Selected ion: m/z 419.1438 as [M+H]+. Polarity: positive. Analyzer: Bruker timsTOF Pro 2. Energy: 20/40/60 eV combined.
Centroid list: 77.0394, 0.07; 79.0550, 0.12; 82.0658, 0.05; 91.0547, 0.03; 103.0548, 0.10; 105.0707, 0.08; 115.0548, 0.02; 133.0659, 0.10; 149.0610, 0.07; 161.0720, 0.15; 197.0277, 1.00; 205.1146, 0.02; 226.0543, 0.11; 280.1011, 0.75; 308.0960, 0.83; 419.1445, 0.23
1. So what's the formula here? C21H23FN2O4S
2. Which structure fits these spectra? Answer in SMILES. O=S(=O)(c1ccc(OC2CC2)cc1)N1CCC(C(=O)Nc2ccc(F)cc2)CC1
